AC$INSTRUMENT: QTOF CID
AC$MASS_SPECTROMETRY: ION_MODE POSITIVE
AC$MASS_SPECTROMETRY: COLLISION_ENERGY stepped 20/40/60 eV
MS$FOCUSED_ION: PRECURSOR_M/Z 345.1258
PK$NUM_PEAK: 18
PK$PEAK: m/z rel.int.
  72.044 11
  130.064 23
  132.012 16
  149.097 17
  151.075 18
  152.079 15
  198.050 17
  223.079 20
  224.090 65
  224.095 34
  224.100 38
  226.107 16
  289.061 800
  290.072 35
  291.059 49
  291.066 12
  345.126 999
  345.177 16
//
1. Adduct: [M+Na]+
2. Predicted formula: C16H22N2O3S
3. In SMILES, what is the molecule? CC(C)(C)S(=O)(=O)CCNC(=O)Cc1c[nH]c2ccccc12
